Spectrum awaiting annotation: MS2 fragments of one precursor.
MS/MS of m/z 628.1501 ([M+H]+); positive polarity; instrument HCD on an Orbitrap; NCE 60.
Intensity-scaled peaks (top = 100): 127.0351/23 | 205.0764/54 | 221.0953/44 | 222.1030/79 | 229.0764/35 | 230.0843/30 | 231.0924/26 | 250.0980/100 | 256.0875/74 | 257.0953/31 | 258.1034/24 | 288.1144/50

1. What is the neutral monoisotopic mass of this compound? 627.1422
2. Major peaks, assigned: 222.1030 C14H12N3+
3. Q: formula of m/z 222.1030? C14H12N3+
4. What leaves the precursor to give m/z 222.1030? C15H16F2N2O5S2
5. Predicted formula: C29H27F2N5O5S2
6. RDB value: 18
7. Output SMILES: COc1ncc(-c2ccc3nccc(C#CCN4CCN(S(C)(=O)=O)CC4)c3c2)cc1NS(=O)(=O)c1ccc(F)cc1F
